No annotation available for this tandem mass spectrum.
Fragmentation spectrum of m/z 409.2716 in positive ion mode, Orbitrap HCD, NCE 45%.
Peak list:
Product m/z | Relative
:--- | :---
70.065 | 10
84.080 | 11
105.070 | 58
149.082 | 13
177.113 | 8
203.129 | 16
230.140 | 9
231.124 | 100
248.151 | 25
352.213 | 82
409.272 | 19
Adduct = [M+H]+
Formula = C23H32N6O
Smiles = CC(NC(=O)C1CCN(c2cncnc2N2CCN(C)CC2)CC1)c1ccccc1
